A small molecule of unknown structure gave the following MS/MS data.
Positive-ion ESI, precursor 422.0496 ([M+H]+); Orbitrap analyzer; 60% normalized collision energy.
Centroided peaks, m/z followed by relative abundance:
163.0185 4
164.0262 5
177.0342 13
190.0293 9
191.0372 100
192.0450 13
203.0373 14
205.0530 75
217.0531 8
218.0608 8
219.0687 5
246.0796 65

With [M+H]+ as the ion type, we get M = 422.0496 - 1.0073 = 421.0423.
Formula: C19H17Cl2N3O2S, +1.1 ppm, RDBE 12 (one of 139 candidates at 5 ppm).
Observed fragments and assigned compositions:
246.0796 C13H13ClN3+, loss of C6H5ClO2S
217.0531 C12H10ClN2+, loss of C7H8ClNO2S
205.0530 C11H10ClN2+, loss of C8H8ClNO2S
203.0373 C11H8ClN2+, loss of C8H10ClNO2S
191.0372 C10H8ClN2+, loss of C9H10ClNO2S
Possible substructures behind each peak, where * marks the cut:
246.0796 *N1CCN(c2ccnc3cc(Cl)ccc23)CC1
Can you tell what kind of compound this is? Piperazines
Structure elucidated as O=S(=O)(c1ccc(Cl)cc1)N1CCN(c2ccnc3cc(Cl)ccc23)CC1; its formula is C19H17Cl2N3O2S.
